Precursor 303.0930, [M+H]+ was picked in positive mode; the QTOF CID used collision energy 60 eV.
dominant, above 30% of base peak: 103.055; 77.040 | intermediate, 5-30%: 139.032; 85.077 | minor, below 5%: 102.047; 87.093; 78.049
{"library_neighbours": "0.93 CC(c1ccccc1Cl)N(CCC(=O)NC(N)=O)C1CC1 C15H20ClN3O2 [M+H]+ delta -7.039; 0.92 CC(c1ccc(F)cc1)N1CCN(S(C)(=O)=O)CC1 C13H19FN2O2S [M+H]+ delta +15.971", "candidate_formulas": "C13H19ClN2O2S (+0.5 ppm), C9H9F3N8O (+1.9 ppm), C11H24ClO3PS (-5.0 ppm); 52 CHNOPSFCl formulas within 10 ppm", "formula": "C13H19ClN2O2S", "precursor_ion": "C13H20ClN2O2S+", "diagnostic_ions": "77.040 = phenyl", "groups": "tertiary amine, sulfonamide, benzene ring, piperazine, aryl chloride", "smiles": "c1cc(Cl)cc(C(C)N2CCN(S(C)(=O)=O)CC2)c1"}
